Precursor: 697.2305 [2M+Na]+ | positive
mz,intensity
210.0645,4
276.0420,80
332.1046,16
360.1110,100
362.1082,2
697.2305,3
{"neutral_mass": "337.1209", "formula": "C14H19N5O3S", "groups": "amide; sulfone; benzene ring", "smiles": "CC(C)(C)S(=O)(=O)CCNC(=O)c1cccc(-n2cnnn2)c1", "name": "N-[2-(2-methylpropane-2-sulfonyl)ethyl]-3-(1H-1,2,3,4-tetrazol-1-yl)benzamide", "instrument": "Bruker timsTOF Pro 2", "collision_energy": "20/40/60 eV combined", "ccs": "237.5"}
